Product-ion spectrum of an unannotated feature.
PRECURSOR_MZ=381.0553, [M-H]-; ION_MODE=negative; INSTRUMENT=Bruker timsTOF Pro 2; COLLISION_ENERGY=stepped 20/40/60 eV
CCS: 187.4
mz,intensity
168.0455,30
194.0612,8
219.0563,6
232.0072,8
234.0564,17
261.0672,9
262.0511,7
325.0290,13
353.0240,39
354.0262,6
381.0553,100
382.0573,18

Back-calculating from [M-H]-, 381.0553 + 1.0073 yields a neutral mass of 382.0626 Da.
Formula: C19H14N2O5S, +0.6 ppm, RDBE 14 (one of 198 candidates at 10 ppm).
Major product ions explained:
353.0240 C17H9N2O5S-, loss of ethylene (C2H4)
325.0290 C16H9N2O4S-, loss of C3H4O
232.0072 C11H6NO3S-, loss of C8H7NO2
168.0455 C11H6NO-, loss of C8H7NO4S
This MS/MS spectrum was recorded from O=C1Nc2ccc(S(=O)(=O)Nc3ccc4c(c3)OCCO4)c3cccc1c23, which has the formula C19H14N2O5S.
